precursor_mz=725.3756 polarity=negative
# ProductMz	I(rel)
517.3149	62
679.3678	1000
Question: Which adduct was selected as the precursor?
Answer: [M+HCOO]-
Question: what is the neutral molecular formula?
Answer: C36H56O12
Question: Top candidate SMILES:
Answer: CC1CCC2(C(=O)OC3OC(CO)C(O)C(O)C3O)CCC3(C)C(=CCC4C5(C)CC(O)C(O)C(C)(C(=O)O)C5CCC43C)C2C1(C)O
Question: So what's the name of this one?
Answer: Suavissimoside R1
Question: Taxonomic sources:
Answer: Rubus rigidus, Rubus ellipticus and others
Question: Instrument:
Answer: Orbitrap ID-X
Question: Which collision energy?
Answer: NCE 20
